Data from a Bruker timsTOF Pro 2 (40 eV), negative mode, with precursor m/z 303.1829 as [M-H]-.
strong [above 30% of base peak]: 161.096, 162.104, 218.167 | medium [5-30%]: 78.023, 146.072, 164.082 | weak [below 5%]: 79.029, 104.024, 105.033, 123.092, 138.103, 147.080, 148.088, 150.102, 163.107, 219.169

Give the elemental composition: C16H24N4O2
Assigned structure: Cc1cc(C(=O)Nc2cc(C(C)(C)C)nn2C(C)(C)C)on1
